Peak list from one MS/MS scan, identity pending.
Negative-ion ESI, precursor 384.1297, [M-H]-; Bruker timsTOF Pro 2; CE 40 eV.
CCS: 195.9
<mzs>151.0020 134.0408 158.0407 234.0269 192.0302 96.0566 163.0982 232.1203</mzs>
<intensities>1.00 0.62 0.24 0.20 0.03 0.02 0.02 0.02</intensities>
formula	C19H20FN5OS
groups	amide, benzene ring, thiazole, aryl fluoride
smiles	CCc1nc2n(n1)CCCC2NC(=O)c1csc(Cc2cccc(F)c2)n1
